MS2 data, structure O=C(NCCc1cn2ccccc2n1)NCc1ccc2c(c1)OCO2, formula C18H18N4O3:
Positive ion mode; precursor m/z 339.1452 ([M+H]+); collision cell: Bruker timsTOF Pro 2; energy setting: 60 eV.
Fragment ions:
strong (>30%): 132.0685 145.0764
medium (5-30%): 77.0392 78.0344 131.0608 133.0761 135.0444 188.0823
weak (<5%): 79.0545 105.0340 117.0578 118.0633
Collision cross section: 180.5
